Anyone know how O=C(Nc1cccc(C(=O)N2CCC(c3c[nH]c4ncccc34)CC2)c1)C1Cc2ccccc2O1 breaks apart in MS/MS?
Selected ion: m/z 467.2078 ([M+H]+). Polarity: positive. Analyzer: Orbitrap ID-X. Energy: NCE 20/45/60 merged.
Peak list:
(120.044 6) "C7H6NO+" | (132.044 9) "C8H6NO+" | (167.073 14) "C12H9N+" | (182.096 6) "C13H12N+" | (192.081 7) "C14H10N+" | (210.091 7) "C14H12NO+" | (266.081 100) "C16H12NO3+" | (467.207 15) "C28H27N4O3+"
